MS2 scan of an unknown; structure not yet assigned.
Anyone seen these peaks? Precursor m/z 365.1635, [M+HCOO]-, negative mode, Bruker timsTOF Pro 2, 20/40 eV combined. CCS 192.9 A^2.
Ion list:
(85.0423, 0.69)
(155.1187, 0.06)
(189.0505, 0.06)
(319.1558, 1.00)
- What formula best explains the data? C16H21FN4O2
- Which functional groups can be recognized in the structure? urea, benzene ring, aryl fluoride
- Report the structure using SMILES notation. CC(NC(=O)NC(C)C(C)C)c1nc(-c2ccc(F)cc2)no1
